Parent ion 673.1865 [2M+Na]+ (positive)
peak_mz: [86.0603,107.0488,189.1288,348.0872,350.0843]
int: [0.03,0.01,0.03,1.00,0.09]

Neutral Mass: 325.0984
Formula: C15H19NO5S
Groups: carboxylic acid, sulfonamide, benzene ring
Smiles: O=C(O)C1(NS(=O)(=O)c2ccc3c(c2)CCCC3)CCOC1
Instrument: Bruker timsTOF Pro 2
Collision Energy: 40 eV
Ccs: 260.6
